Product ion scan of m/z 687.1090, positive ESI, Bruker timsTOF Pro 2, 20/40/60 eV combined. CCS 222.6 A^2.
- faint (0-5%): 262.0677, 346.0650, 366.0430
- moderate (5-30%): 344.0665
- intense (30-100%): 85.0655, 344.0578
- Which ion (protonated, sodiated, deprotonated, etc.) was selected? [2M+H]+
- What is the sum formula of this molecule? C12H13F4NO4S
- What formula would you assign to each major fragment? 85.0655 C5H9O+
- Connectivity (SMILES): CC1(NS(=O)(=O)c2c(F)cccc2OC(F)(F)F)CCOC1
- Known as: 2-fluoro-N-(3-methyloxolan-3-yl)-6-(trifluoromethoxy)benzene-1-sulfonamide
